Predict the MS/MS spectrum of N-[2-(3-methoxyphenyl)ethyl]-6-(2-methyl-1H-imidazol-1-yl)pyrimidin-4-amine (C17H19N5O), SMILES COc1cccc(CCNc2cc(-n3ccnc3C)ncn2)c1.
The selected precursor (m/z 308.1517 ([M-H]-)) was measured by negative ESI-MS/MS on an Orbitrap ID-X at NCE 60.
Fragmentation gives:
106.0418 (100), 174.0778 (67), 121.0289 (49), 121.0654 (29), 92.0257 (18), 65.0140 (18), 81.0453 (15), 68.0249 (6), 108.0213 (4)
